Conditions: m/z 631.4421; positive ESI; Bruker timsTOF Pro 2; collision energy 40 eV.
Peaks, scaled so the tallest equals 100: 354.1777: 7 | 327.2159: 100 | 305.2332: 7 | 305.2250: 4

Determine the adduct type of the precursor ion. [2M+Na]+
How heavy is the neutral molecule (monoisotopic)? 304.2263
Which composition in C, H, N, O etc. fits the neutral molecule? C17H28N4O
What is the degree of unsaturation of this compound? 6
